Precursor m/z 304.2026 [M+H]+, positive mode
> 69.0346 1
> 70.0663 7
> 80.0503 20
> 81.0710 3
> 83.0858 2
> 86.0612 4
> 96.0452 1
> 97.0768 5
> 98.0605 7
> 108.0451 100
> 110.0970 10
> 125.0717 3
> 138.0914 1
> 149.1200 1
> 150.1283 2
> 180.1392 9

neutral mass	303.1947
formula	C17H25N3O2
fragments	180.1392 C11H18NO+, 110.0970 C7H12N+, 108.0451 C6H6NO+, 98.0605 C5H8NO+, 80.0503 C5H6N+
smiles	O=C(NCc1ncccc1O)C1CCN(C2CCCCC2)C1
instrument	Bruker timsTOF Pro 2
collision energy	60 eV
ccs	179.4
